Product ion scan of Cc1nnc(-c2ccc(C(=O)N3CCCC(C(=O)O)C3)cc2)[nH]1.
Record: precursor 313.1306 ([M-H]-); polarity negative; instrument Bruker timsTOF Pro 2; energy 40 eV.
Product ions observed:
peak 115.0443 72 (C8H5N-)
peak 158.0725 999 (C9H8N3-)
peak 213.0771 24 (C11H9N4O-)
peak 269.1409 86 (C15H17N4O-)
